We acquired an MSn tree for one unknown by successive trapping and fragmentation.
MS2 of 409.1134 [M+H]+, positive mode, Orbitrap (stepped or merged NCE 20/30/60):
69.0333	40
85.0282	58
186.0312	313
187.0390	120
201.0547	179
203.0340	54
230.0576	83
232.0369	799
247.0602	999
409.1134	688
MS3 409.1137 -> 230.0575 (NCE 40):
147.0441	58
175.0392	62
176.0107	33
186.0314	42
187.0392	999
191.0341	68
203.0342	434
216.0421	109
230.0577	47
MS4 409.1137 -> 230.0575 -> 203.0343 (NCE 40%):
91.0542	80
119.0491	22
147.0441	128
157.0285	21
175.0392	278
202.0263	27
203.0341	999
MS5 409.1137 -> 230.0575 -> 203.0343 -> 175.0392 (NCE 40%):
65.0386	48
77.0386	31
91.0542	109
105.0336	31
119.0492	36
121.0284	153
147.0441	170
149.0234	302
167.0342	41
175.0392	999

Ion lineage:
C19H21O10+ -(C6H11O6)-> C13H10O4+ -(C2H3)-> C11H7O4+ -(CO)-> C10H7O3+
Formula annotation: C19H20O10
What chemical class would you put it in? 1-benzopyrans
Identify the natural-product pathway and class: Polyketides; Chromanes; Chromones
Propose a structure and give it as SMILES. COc1c2ccoc2cc2oc(COC3OC(CO)C(O)C(O)C3O)cc(=O)c12
What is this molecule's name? Khelloside
Occurrence, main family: Apiaceae
